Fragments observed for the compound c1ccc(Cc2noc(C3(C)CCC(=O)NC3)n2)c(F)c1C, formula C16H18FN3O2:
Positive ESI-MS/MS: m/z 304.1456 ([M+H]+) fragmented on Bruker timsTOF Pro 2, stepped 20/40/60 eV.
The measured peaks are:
peaks = {123.0609: 999, 98.0605: 800, 304.1460: 704, 193.0776: 310, 275.1195: 158, 112.0762: 151, 103.0548: 144, 77.0391: 143, 165.0826: 123, 150.0663: 109, 233.1088: 64, 126.0555: 56}
Ion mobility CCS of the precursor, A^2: 167.3
